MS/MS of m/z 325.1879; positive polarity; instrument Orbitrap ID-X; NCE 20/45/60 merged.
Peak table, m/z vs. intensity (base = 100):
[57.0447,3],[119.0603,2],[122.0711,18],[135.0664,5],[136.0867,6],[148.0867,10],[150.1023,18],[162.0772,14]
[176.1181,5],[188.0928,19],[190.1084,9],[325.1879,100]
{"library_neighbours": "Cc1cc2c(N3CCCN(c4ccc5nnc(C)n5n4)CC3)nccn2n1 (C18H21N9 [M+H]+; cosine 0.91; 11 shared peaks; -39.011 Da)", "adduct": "[M+H]+", "formula": "C16H20N8", "rdbe": "11", "smiles": "c1cnc(N2CCCN(c3ccc4nnc(C)n4n3)CC2)nc1C"}
